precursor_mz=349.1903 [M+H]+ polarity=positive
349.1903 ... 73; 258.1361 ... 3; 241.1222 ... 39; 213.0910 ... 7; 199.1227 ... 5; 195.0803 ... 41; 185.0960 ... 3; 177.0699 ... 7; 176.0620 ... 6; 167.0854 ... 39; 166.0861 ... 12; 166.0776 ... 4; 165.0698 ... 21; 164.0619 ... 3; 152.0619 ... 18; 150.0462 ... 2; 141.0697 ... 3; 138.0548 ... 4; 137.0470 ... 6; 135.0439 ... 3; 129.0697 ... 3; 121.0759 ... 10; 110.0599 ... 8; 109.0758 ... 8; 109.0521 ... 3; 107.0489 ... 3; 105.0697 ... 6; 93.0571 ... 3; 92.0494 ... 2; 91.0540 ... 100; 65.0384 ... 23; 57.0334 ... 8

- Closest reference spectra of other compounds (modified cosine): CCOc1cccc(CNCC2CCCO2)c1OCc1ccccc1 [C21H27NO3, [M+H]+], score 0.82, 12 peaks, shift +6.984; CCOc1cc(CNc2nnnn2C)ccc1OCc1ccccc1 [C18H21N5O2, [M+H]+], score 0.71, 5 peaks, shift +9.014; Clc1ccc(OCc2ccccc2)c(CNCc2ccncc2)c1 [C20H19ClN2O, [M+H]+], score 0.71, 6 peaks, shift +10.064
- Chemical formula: C22H24N2O2
- Assign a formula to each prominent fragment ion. 241.1222 C16H17O2+, 195.0803 C14H11O+, 167.0854 C13H11+, 166.0861 C9H12NO2+, 165.0698 C13H9+, 152.0619 C12H8+, 121.0759 C7H9N2+, 91.0540 C7H7+
- How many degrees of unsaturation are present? 12
- Substructures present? secondary amine, benzene ring, pyridine
- 2D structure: c1(CNCc2cccc(OCC)c2OCc2ccccc2)ccccn1
- MS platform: Orbitrap ID-X, MSn scans merged into one pseudo-MS2
- Collision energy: NCE 15/20/30/40/60 merged
